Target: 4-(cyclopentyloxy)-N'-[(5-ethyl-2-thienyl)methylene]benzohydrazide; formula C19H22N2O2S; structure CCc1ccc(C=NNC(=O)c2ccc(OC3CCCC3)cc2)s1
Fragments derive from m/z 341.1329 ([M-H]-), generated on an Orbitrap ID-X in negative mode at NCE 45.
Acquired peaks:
41.9980	34
108.0211	100
118.0291	44
120.0210	91
